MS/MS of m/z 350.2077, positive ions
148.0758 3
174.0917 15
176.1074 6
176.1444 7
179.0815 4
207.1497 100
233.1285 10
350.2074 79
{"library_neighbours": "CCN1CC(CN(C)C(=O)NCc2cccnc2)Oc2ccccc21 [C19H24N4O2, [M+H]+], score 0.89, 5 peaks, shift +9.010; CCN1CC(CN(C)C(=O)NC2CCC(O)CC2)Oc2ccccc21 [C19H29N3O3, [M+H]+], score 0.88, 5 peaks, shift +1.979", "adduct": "[M+H]+", "candidate_formulas": "C18H27N3O4 (+0.8 ppm), C16H32FN3S2 (-5.0 ppm), C18H30ClF2NO (+5.8 ppm), C17H30F2NO2P (+6.3 ppm); 28 CHNOPSFCl formulas within 10 ppm", "formula": "C18H27N3O4", "fragments": "233.1285 C13H17N2O2+, 207.1497 C12H19N2O+, 179.0815 C9H11N2O2+, 176.1074 C11H14NO+, 174.0917 C11H12NO+", "smiles": "N(C)(CC1CN(CC)c2ccccc2O1)C(=O)NCC1COCCO1", "name": "1-[(1,4-dioxan-2-yl)methyl]-3-[(4-ethyl-3,4-dihydro-2H-1,4-benzoxazin-2-yl)methyl]-3-methylurea", "instrument": "Bruker timsTOF Pro 2", "collision_energy": "20 eV", "ccs": "183.2"}
